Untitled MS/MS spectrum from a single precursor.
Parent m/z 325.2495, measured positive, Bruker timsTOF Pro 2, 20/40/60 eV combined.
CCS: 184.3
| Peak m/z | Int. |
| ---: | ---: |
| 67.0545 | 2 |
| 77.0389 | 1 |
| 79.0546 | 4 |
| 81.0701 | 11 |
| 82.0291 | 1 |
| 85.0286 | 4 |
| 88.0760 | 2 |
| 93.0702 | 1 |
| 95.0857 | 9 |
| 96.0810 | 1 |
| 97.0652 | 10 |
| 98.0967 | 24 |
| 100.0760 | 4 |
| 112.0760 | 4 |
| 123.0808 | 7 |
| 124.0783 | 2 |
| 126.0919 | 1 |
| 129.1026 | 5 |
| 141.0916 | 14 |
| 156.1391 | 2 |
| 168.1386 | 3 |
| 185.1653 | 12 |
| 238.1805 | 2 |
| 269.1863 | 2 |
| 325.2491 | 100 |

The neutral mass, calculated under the [M+H]+ assumption, is 325.2495 - 1.0073 = 324.2422 Da.
Considering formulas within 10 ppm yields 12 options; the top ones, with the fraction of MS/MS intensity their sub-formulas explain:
C11H32N8OS +0.8 ppm, 53%
C18H32N2O3 +2.9 ppm, 99%
C16H29FN6 -4.8 ppm, 41%
C12H33N6O2P +6.1 ppm, 41%
Since C18H32N2O3 explains more fragment intensity than any rival, it was chosen (+2.9 ppm, RDBE 4).
Working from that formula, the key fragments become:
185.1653 C10H21N2O+, loss of C8H12O2
141.0916 C8H13O2+, loss of C10H20N2O
129.1026 C6H13N2O+, loss of C12H20O2
123.0808 C8H11O+, loss of C10H22N2O2
98.0967 C6H12N+, loss of C12H21NO3
97.0652 C6H9O+, loss of C12H24N2O2
95.0857 C7H11+, loss of C11H22N2O3
85.0286 C4H5O2+, loss of C14H28N2O
81.0701 C6H9+, loss of C12H24N2O3
Rough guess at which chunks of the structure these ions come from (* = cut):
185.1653 *N1CC(CC)C(N2CCOCC2)C1
141.0916 *C(=O)CCC1CCCCO1
98.0967 *C1CN(*)CC1CC
97.0652 *CC1CCCCO1
Note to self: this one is CCC1CN(C(=O)CCC2CCCCO2)CC1N1CCOCC1, C18H32N2O3.
